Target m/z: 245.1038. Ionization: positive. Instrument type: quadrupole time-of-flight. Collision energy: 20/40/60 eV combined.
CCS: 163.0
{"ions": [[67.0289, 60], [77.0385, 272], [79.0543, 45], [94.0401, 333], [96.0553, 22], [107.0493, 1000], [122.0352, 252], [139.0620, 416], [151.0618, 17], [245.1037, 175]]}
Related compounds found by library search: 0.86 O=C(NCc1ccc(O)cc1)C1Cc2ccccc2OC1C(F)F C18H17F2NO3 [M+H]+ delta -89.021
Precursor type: [M+H]+
Mass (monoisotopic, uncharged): 244.0960
What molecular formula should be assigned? C12H12N4O2
What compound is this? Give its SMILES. Nc1nccnc1C(=O)NCc1ccc(O)cc1
Assigned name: 3-amino-N-[(4-hydroxyphenyl)methyl]pyrazine-2-carboxamide
